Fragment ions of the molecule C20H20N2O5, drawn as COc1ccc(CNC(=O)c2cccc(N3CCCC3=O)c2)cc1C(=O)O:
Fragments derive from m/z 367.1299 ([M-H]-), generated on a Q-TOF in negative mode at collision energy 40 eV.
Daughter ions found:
s (> 30 %): 120.0447 [C7H6NO-] 132.0813 [C9H10N-] 265.1360 [C17H17N2O-] 279.1140 [C17H15N2O2-] 295.1457 [C18H19N2O2-]
m (5–30 %): 160.0768 [C10H10NO-] 267.1133 [C16H15N2O2-] 323.1405 [C19H19N2O3-]
Collision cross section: 188.1
